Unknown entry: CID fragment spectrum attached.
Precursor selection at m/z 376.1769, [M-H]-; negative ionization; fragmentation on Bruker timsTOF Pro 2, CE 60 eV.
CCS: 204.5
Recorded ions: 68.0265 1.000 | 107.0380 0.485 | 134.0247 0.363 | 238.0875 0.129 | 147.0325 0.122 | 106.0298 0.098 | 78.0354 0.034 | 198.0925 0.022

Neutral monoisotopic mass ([M-H]-): 376.1769 + 1.0073 = 377.1842 Da
Of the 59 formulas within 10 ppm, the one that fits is C21H23N5O2 (-2.6 ppm, RDBE 13).
Explaining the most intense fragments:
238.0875 C15H12NO2-, loss of C6H10N4
147.0325 C6H3N4O-, loss of C15H19NO
134.0247 C7H4NO2-, loss of C14H18N4
107.0380 C4H3N4-, loss of C17H19NO2
106.0298 C6H4NO-, loss of C15H18N4O
78.0354 C5H4N-, loss of C16H18N4O2
68.0265 C2H2N3-, loss of C19H20N2O2
Fragment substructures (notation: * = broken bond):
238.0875 *CC(=O)Nc1ccc(Oc2cccc(C)c2)cc1
134.0247 *Oc1ccc(NC(*)=O)cc1
106.0298 *Nc1ccc(O*)cc1
68.0265 *n1cncn1
Top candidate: N-[4-(3-methylphenoxy)phenyl]-2-[3-(1H-1,2,4-triazol-1-yl)pyrrolidin-1-yl]acetamide, C21H23N5O2, SMILES c1ncnn1C1CCN(CC(=O)Nc2ccc(Oc3cccc(C)c3)cc2)C1
